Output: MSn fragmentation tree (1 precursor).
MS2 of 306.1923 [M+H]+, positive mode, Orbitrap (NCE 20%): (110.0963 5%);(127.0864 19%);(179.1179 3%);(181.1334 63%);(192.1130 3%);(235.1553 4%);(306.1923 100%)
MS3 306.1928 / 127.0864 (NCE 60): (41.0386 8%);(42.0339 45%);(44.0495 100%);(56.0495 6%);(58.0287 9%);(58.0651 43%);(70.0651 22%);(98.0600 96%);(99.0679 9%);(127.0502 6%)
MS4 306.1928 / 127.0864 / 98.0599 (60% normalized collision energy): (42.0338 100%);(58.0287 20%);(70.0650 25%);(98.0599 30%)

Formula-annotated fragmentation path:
C15H24N5O2+, minus C9H13N3O gives C6H11N2O+, minus CH3N gives C5H8NO+
Formula:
C15H23N5O2
Resolved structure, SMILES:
CN1CCC(N2CCC(NC(=O)c3cn(C)cn3)CC2)C1=O
